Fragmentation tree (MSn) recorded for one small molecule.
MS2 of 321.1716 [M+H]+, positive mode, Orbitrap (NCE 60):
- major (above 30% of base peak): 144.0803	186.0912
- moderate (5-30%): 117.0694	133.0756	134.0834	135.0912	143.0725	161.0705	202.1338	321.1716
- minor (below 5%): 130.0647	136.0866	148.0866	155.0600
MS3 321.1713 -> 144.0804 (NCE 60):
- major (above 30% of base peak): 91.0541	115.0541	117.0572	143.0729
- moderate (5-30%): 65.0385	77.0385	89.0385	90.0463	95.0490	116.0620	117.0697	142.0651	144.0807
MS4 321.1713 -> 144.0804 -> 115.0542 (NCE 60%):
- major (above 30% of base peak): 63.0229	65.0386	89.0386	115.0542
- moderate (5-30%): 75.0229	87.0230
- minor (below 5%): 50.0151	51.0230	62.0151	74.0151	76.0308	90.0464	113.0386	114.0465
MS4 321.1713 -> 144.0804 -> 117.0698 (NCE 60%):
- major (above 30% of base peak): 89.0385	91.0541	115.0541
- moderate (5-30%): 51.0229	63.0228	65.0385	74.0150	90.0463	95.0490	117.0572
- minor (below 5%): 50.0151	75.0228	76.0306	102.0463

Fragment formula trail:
C19H21N4O+ -(C9H11N3O)-> C10H10N+ -(CH3N)-> C9H7+
C19H21N4O+ -(C9H11N3O)-> C10H10N+ -(CHN)-> C9H9+
{"formula": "C19H20N4O", "smiles": "O=C(NCCc1c[nH]c2ccccc12)c1ncnc2c1CCCC2"}
